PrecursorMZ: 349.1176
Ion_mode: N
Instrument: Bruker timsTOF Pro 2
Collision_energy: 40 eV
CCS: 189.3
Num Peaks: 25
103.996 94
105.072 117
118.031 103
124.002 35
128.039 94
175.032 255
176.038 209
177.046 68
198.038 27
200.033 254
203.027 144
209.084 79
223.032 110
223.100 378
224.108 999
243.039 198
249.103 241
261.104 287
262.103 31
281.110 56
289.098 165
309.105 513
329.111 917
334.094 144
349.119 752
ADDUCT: [M-H]-
FORMULA: C18H17F3N2O2
FRAGMENTS: 329.111 C18H15F2N2O2-; 309.105 C18H14FN2O2-; 249.103 C16H13N2O-; 243.039 C10H6F3N2O2-; 224.108 C15H14NO-; 223.100 C15H13NO-; 200.033 C9H5F3NO-; 175.032 C9H4FN2O-
NEUTRAL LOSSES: FH (hydrogen fluoride) to 329.111
NAME: 4-ethyl-N-{4-[(2,2,2-trifluoroethyl)carbamoyl]phenyl}benzamide
SMILES: CCc1ccc(C(=O)Nc2ccc(C(=O)NCC(F)(F)F)cc2)cc1
